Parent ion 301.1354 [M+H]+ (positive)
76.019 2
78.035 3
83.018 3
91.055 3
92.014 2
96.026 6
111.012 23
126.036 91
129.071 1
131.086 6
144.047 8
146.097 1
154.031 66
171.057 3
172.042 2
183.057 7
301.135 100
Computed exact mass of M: 300.1274
Suggest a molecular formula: C17H17FN2O2
Ion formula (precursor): C17H18FN2O2+
Annotate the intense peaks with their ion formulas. 183.057 C8H8FN2O2+; 154.031 C7H5FNO2+; 126.036 C6H5FNO+; 111.012 C5H2FNO+; 96.026 C5H3FN+; 83.018 C4H2FN+
Does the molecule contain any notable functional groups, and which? amide, methoxy, benzene ring, pyridine, pyrrolidine, aryl fluoride
Can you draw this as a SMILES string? COc1cnc(C(=O)N2CCC(c3ccccc3)C2)c(F)c1
Instrument: Bruker timsTOF Pro 2
Energy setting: stepped 20/40/60 eV
CCS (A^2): 167.6
